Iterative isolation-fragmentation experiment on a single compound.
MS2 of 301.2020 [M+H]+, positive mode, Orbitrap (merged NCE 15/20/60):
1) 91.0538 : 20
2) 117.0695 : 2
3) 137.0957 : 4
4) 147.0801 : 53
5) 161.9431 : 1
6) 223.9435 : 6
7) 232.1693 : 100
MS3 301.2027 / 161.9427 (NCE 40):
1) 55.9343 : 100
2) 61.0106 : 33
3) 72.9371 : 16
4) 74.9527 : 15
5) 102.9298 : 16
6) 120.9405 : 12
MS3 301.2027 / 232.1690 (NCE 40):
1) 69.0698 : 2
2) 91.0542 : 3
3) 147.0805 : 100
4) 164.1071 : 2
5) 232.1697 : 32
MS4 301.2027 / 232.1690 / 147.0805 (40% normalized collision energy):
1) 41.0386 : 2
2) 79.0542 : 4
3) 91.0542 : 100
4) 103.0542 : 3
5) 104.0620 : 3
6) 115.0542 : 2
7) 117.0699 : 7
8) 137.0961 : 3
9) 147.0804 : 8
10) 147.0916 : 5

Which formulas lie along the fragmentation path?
C17H25N4O+, minus C2H3N3 gives C15H22NO+, minus C5H11N gives C10H11O+
- Neutral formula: C17H24N4O
- Report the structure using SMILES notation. CCCc1ccc(C(=O)NC(Cn2ccnn2)C(C)C)cc1
